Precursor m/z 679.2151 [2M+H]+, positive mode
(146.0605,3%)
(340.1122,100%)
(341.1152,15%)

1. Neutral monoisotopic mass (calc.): 339.1041
2. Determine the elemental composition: C18H17N3O2S
3. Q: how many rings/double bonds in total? 12
4. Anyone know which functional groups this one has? amide; lactam; nitrile; benzene ring; thiophene
5. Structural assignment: CCc1c(C)sc(NC(=O)C2CC(=O)Nc3ccccc32)c1C#N
6. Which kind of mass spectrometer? Bruker timsTOF Pro 2
7. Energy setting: 20 eV
8. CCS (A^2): 239.3
